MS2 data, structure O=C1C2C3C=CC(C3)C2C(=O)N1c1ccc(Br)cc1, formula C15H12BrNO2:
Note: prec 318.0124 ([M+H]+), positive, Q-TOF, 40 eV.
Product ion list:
```
103.0412 ... 6 "C7H5N+"
117.0570 ... 14 "C8H7N+"
129.0579 ... 27 "C9H7N+"
145.0531 ... 59 "C9H7NO+"
154.9502 ... 3 "C6H4Br+"
172.0401 ... 2 "C10H6NO2+"
173.0477 ... 100 "C10H7NO2+"
209.9553 ... 4 "C8H5BrNO+"
223.9717 ... 4 "C9H7BrNO+"
251.9662 ... 30 "C10H7BrNO2+"
```
CCS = 160.5
